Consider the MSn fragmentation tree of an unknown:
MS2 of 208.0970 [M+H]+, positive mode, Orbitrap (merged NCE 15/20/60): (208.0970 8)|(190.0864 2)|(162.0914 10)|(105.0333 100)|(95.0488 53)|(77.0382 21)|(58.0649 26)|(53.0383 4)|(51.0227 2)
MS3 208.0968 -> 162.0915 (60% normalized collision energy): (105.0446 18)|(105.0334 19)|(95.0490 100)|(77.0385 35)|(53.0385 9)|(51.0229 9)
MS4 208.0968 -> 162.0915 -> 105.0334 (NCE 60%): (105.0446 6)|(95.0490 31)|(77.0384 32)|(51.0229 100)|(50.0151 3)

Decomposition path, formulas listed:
C11H14NO3+ -(CH2O2)-> C10H12NO+ -(C3H7N)-> C7H5O+
formula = C11H13NO3
smiles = CC(C)(NC(=O)c1ccccc1)C(=O)O
name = N-benzoyl-2-methylalanine
